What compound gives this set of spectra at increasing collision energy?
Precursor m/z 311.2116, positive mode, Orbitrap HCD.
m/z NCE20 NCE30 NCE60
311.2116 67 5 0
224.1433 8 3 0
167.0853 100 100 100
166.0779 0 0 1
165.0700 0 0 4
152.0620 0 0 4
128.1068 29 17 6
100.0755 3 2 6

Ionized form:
[M+H]+
What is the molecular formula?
C20H26N2O
Compound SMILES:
c1ccc(-c2ccc(CNCCCN3CCOCC3)cc2)cc1
